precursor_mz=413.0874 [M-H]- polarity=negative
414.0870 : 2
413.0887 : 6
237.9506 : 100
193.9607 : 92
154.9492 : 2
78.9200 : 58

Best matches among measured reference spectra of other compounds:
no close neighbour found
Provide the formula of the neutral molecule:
C21H23BrN2O2
Anyone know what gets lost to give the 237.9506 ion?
C12H17N
Notable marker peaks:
78.9200 = bromide
Propose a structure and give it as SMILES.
c1ccccc1CC1CCN(C(=O)CNC(=O)c2ccc(Br)cc2)CC1
Substance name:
N-[2-(4-benzylpiperidin-1-yl)-2-oxoethyl]-4-bromobenzamide
Instrument:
Bruker timsTOF Pro 2
Energy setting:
40 eV
Collision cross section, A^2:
193.5
